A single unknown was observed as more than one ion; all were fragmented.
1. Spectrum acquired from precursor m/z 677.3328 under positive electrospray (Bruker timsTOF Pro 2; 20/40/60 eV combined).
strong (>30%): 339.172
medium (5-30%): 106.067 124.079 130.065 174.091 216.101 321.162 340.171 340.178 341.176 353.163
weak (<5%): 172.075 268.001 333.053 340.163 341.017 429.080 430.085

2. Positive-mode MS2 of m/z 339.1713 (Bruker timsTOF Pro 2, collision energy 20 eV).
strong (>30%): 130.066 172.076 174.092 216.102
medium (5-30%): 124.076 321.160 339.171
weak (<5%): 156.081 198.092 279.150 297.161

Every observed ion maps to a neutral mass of 338.1628 from 677.3328 as [2M+H]+; 338.1640 from 339.1713 as [M+H]+.
{"formula": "C20H22N2O3", "fragments": "from the [2M+H]+ precursor, 339.172 C20H23N2O3+; 216.101 C13H14NO2+; 174.091 C11H12NO+; 130.065 C9H8N+; 106.067 C7H8N+", "smiles": "c1cccc2c1C(CCC(=O)Nc1cc(C)ccc1O)CN2C(C)=O", "name": "3-(1-acetyl-2,3-dihydro-1H-indol-3-yl)-N-(2-hydroxy-5-methylphenyl)propanamide"}
